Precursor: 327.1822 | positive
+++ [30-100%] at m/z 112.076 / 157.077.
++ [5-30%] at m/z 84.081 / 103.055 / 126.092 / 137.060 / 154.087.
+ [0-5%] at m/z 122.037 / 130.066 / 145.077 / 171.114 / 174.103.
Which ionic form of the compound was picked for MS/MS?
[M+H]+
Possible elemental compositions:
C10H24ClFN8O (+1.1 ppm), C9H24FN8O2P (+1.6 ppm), C18H22N4O2 (+2.0 ppm), C13H22F4N4O (+6.0 ppm), C12H27ClN4O4 (+8.7 ppm); 33 CHNOPSFCl formulas within 10 ppm
Determine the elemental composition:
C18H22N4O2
Identify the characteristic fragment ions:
84.081 = tetrahydropyridinium (piperidine type)
Please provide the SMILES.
CC(=O)N1CCCC(C(=O)NCc2ncc(-c3ccccc3)[nH]2)C1
Which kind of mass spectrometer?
Bruker timsTOF Pro 2
Energy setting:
40 eV
Collision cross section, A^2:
177.4
